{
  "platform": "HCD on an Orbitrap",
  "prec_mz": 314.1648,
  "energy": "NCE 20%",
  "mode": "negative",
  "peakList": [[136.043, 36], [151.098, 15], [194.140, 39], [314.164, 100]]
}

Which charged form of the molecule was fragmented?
[M-H]-
Exact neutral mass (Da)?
315.1729
MolecularFormula:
C13H25N5O2S
What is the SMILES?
CCCCS(=O)(=O)NCCNc1cc(NCC)nc(C)n1
